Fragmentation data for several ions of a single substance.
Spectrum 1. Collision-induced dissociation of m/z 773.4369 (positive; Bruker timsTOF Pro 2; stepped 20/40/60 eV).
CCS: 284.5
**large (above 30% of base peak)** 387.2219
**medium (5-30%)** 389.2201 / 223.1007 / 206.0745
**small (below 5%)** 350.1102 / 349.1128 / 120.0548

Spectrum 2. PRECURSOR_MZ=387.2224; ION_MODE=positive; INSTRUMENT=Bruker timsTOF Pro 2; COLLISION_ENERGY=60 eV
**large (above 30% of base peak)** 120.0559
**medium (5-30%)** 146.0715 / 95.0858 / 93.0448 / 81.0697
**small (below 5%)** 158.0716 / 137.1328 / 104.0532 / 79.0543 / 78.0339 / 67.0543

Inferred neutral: 386.2148 from 773.4369 as [2M+H]+, 386.2151 from 387.2224 as [M+H]+
{"formula": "C21H30N4OS", "fragments": "from the [2M+H]+ precursor, 387.2219 C21H31N4OS+, 223.1007 C10H15N4S+, 206.0745 C10H12N3S+, 120.0548 C6H6N3+", "smiles": "CSCCC(NC(=O)C1CCC2CCCCC2C1)c1nnc2ccccn12"}
